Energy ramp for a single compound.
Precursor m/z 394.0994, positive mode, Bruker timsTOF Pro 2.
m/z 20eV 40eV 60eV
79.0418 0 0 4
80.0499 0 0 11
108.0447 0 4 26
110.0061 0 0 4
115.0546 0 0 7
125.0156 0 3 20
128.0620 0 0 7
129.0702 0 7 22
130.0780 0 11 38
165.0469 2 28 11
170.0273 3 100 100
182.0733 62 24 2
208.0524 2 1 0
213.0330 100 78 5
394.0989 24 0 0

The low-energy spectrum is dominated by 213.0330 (C8H9N2O3S+), the high-energy spectrum by 170.0273 (C7H8NO2S+).
adduct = [M+H]+
fragments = 213.0330 C8H9N2O3S+, 182.0733 C10H13ClN+, 170.0273 C7H8NO2S+, 165.0469 C10H10Cl+, 130.0780 C10H10+, 129.0702 C10H9+, 125.0156 C7H6Cl+, 108.0447 C6H6NO+
formula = C18H20ClN3O3S
smiles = CS(=O)(=O)c1cccnc1CNC(=O)N1CCC(c2cccc(Cl)c2)C1
